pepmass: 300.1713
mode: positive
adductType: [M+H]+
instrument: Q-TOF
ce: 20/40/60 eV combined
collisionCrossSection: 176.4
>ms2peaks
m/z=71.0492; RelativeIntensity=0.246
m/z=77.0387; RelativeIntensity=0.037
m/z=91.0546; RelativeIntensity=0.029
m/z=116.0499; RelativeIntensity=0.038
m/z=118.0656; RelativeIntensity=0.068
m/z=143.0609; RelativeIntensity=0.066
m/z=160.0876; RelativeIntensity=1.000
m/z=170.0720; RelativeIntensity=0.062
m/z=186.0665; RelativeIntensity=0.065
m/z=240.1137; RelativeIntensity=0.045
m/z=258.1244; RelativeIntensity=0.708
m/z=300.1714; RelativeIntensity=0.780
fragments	258.1244 C14H16N3O2+; 240.1137 C14H14N3O+; 186.0665 C10H8N3O+; 170.0720 C10H8N3+; 160.0876 C9H10N3+; 143.0609 C9H7N2+; 77.0387 C6H5+; 71.0492 C4H7O+
formula	C17H21N3O2
groups	amide, benzene ring, pyrazole
smiles	CC(C)n1nc(-c2ccccc2)cc1NC(=O)C1CCCO1
